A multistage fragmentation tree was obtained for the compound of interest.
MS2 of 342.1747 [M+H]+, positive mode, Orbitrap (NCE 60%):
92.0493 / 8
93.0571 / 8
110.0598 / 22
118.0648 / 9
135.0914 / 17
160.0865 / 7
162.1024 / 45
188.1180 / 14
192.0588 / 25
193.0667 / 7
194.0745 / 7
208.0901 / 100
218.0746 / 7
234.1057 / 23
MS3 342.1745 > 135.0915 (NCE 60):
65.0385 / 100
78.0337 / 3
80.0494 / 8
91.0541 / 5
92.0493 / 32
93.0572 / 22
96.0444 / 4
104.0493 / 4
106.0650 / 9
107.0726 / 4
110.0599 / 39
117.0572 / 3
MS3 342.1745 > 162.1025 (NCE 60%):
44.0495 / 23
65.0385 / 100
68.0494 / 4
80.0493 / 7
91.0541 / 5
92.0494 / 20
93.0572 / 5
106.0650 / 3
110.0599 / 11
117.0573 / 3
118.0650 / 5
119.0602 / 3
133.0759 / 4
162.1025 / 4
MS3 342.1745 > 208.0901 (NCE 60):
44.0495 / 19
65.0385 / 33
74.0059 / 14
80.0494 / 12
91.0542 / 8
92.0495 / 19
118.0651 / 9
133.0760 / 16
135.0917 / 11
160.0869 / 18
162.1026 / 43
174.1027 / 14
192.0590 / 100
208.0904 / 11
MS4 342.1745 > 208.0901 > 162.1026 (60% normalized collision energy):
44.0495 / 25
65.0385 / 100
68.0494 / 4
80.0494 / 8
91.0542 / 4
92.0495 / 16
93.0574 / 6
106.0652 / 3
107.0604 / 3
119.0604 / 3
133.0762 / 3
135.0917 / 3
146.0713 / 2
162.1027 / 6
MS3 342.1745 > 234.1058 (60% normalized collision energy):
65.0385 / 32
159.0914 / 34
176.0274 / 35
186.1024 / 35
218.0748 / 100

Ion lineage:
C18H24N5S+ -(C10H13N3S)-> C8H11N2+
C18H24N5S+ -(C9H12N2S)-> C9H12N3+
C18H24N5S+ -(C8H10N2)-> C10H14N3S+ -(CH2S)-> C9H12N3+
C18H24N5S+ -(C6H8N2)-> C12H16N3S+
Formula	C18H23N5S
Smiles	CSc1nc(C2CC2)cc(N2CCN(Cc3ccccn3)CC2)n1
